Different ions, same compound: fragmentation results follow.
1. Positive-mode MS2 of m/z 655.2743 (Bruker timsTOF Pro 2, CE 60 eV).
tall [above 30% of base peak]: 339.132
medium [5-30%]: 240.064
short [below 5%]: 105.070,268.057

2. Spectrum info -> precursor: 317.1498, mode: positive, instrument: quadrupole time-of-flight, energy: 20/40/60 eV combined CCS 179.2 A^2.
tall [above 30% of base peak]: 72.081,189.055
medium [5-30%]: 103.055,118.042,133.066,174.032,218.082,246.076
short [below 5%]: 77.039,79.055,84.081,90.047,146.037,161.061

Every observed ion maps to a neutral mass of 316.1425 from 655.2743 as [2M+Na]+, 316.1425 from 317.1498 as [M+H]+.
Question: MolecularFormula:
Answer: C17H20N2O4
Question: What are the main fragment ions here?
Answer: from the [2M+Na]+ precursor, 339.132 C17H20N2NaO4+; 268.057 C13H11NNaO4+; 240.064 C12H11NNaO3+
Question: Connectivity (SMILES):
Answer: COc1cccc2c(C)c(C(=O)NCC(=O)N3CCCC3)oc12
